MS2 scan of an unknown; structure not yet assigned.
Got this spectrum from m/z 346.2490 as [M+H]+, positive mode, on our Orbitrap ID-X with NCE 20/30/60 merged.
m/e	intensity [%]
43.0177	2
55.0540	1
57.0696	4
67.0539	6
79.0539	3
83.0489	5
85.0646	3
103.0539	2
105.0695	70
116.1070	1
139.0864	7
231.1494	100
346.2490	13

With [M+H]+ as the ion type, we get M = 346.2490 - 1.0073 = 345.2417.
Candidates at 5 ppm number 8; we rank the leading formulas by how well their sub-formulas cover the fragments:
C20H31N3O2 +0.3 ppm, 100%
C13H28FN9O +4.7 ppm, 99%
C15H32ClN7 +2.8 ppm, 56%
C10H29F2N9O2 +1.4 ppm, 52%
Best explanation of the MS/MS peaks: C20H31N3O2 (+0.3 ppm, RDBE 7).
Top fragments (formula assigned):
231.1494 C14H19N2O+, loss of C6H13NO
139.0864 C7H11N2O+, loss of C13H21NO
105.0695 C8H9+, loss of C12H23N3O2
83.0489 C5H7O+, loss of C15H25N3O
67.0539 C5H7+, loss of C15H25N3O2
Final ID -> CN(C(=O)NCC1CCN(CCc2ccccc2)C1)C1CCOCC1 | C20H31N3O2
